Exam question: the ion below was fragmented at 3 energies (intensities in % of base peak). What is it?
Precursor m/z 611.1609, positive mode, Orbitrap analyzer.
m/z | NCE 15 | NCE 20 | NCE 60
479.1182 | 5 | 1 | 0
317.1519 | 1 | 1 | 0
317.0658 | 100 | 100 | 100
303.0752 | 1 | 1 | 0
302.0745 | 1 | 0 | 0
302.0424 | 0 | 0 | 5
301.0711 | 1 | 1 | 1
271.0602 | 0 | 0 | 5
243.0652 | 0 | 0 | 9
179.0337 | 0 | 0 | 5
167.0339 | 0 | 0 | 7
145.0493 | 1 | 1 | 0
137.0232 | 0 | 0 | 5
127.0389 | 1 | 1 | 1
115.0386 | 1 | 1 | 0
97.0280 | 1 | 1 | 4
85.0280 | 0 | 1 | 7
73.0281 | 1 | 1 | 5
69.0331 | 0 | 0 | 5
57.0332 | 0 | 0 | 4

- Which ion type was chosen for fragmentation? [M+H]+
- What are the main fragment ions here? 317.0658 C16H13O7+
- Empirical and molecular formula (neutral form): C27H30O16
- Compound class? Phenylpropanoids and polyketides > Flavonoids > Flavonoid glycosides
- Structural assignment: COc1cc(O)c2c(=O)c(OC3OC(CO)C(O)C(O)C3OC3OCC(O)C(O)C3O)c(-c3ccc(O)c(O)c3)oc2c1
